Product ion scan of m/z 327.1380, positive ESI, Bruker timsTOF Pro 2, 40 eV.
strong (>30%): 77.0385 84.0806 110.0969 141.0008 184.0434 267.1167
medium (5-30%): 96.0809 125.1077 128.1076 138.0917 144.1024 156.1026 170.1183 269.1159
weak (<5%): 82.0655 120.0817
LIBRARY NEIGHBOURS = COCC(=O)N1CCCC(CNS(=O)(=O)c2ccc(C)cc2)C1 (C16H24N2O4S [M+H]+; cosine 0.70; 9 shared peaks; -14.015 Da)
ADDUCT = [M+H]+
CANDIDATE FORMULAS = C15H20ClFN4O (-0.7 ppm), C15H22N2O4S (+2.1 ppm), C14H25Cl2FN2O (-6.4 ppm), C12H18N6O5 (-9.6 ppm); 53 CHNOPSFCl formulas within 10 ppm
FORMULA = C15H22N2O4S
PRECURSOR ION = C15H23N2O4S+
GROUPS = ester, methoxy, tertiary amine, sulfonamide, benzene ring, piperidine
NAME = methyl 1-(2-benzenesulfonamidoethyl)piperidine-2-carboxylate
SMILES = COC(=O)C1CCCCN1CCNS(=O)(=O)c1ccccc1
